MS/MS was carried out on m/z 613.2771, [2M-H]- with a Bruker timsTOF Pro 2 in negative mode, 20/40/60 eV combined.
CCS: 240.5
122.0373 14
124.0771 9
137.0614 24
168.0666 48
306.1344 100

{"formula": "C16H21NO5", "precursor_ion": "C32H41N2O10-", "fragments": "306.1344 C16H20NO5-, 168.0666 C8H10NO3-, 137.0614 C8H9O2-, 124.0771 C7H10NO-, 122.0373 C7H6O2-", "smiles": "c1c(C)ccc(OCCC(=O)N2CCC(C(=O)O)C2)c1OC", "name": "1-[3-(2-methoxy-4-methylphenoxy)propanoyl]pyrrolidine-3-carboxylic acid"}
